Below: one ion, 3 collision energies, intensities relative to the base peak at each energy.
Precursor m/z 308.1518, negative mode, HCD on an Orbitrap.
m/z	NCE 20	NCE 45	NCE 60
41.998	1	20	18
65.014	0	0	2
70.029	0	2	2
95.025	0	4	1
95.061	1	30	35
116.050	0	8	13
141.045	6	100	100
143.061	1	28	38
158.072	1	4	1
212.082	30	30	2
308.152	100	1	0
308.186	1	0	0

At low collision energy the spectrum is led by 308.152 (C17H18N5O-); at high energy, 141.045 (C9H5N2-) takes over.
{"adduct": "[M-H]-", "fragments": "212.082 C12H10N3O-, 143.061 C9H7N2-, 141.045 C9H5N2-, 116.050 C8H6N-, 95.061 C5H7N2-, 41.998 CNO-", "formula": "C17H19N5O", "smiles": "Cc1cc(C)n(CCC(=O)NN=Cc2c[nH]c3ccccc23)n1"}
